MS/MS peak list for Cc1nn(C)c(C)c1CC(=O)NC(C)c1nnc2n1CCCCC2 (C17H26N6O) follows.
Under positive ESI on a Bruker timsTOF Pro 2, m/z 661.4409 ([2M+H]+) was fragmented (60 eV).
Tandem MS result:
(331.224 58) = C17H27N6O+, (194.129 4) = C10H16N3O+, (181.145 100) = C9H17N4+, (164.119 47) = C9H14N3+, (151.086 4) = C8H11N2O+, (138.103 35) = C7H12N3+, (123.092 48) = C7H11N2+.
CCS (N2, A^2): 249.8
